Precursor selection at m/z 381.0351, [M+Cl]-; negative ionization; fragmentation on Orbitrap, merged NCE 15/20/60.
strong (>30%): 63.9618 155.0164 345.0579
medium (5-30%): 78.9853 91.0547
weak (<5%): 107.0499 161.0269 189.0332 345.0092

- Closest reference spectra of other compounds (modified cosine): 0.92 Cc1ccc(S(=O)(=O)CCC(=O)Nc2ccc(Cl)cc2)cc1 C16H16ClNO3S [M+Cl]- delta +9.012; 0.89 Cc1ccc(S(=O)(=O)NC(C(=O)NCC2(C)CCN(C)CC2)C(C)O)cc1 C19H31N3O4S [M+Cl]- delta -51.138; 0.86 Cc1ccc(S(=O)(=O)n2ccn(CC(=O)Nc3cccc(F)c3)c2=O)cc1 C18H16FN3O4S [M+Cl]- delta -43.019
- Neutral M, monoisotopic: 346.0657
- Possible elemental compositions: C13H18N2O5S2 (0.0 ppm), C9H14F3N4O5P (+0.9 ppm), C12H14N2O10 (+2.5 ppm), C11H15ClF4N4S (+4.3 ppm); 59 CHNOPSFCl formulas within 5 ppm
- Predicted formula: C13H18N2O5S2
- What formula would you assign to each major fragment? 345.0579 C13H17N2O5S2-; 78.9853 CH3O2S-; 63.9618 O2S-
- Please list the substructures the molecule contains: amide; sulfone; sulfonamide; benzene ring
- Name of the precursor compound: N'-[(1,1-dioxidotetrahydro-3-thienyl)acetyl]-4-methylbenzenesulfonohydrazide
- Identify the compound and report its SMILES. Cc1ccc(S(=O)(=O)NNC(=O)CC2CCS(=O)(=O)C2)cc1
